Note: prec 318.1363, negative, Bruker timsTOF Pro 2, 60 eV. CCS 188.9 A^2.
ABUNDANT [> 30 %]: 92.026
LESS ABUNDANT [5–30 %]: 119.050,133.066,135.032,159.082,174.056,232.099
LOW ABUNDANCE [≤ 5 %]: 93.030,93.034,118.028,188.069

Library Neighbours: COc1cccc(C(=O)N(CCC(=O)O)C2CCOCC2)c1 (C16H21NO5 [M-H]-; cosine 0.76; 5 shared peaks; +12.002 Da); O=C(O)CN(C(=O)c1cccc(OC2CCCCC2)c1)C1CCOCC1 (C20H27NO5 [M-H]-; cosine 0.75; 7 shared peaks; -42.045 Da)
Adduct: [M-H]-
Formula: C17H21NO5
Rdbe: 8
Smiles: C1CC(CC(=O)O)(NC(=O)c2ccc(OCC=C)cc2)CCO1
